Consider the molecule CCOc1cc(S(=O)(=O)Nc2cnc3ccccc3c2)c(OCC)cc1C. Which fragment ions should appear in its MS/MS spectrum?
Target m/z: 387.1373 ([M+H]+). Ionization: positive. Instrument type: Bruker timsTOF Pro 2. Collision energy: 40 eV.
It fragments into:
117.0576 29
123.0444 3
139.0392 3
143.0605 5 C9H7N2+
144.0686 100 C9H8N2+
151.0759 9 C9H11O2+
167.0704 2
170.0036 2
207.0223 3 C9H7N2O2S+
265.0974 6
329.0598 43 C16H13N2O4S+
331.0590 4
387.1378 5 C20H23N2O4S+
Collision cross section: 194.7
